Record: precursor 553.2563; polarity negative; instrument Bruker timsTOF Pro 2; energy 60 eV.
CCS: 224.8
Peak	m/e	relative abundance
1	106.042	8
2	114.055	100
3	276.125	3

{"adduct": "[2M-H]-", "neutral_mass": "277.1314", "formula": "C15H19NO4", "fragments": "276.125 C15H18NO4-; 114.055 C5H8NO2-; 106.042 C7H6O-", "smiles": "C1(C(=O)O)CCN(C(=O)Cc2ccc(OCC)cc2)C1"}
